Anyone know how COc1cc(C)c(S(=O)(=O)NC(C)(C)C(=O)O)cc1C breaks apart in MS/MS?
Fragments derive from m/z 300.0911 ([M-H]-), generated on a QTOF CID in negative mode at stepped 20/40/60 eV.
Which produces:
120.0575 7 C8H8O-
135.0737 31
199.0413 100
214.0545 76 C9H12NO3S-
300.0916 45 C13H18NO5S-
